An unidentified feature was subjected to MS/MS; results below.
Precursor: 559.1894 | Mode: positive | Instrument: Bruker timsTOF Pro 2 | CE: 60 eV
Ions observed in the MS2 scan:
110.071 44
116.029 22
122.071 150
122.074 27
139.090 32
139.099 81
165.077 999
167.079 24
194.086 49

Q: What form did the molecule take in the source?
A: [2M+H]+
Q: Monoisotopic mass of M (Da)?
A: 279.0902
Q: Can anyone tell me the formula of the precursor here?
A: C20H27N14O2S2+
Q: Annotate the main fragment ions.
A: 165.077 C7H9N4O+; 139.099 C6H11N4+; 122.071 C6H8N3+; 110.071 C5H8N3+
Q: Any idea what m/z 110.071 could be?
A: C5H8N3+
Q: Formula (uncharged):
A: C10H13N7OS
Q: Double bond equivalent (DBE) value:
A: 8
Q: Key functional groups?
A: urea
Q: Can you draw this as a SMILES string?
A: Cc1nnc(NC(=O)NCc2nnc3n2CCC3)s1
